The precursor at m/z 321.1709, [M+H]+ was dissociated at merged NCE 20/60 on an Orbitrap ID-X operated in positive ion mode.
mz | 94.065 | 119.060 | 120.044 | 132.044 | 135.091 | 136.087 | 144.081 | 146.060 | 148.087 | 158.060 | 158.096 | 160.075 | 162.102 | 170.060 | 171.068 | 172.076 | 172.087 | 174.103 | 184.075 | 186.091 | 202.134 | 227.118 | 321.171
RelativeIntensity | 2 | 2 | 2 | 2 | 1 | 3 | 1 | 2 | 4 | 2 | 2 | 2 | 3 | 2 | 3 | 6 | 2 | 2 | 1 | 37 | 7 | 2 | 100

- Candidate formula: C19H20N4O
- What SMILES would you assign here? c1ccc2oc(C3CCCN(c4ccnc(C5CC5)n4)C3)nc2c1
- Name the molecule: 2-[1-(2-Cyclopropylpyrimidin-4-yl)piperidin-3-yl]-1,3-benzoxazole
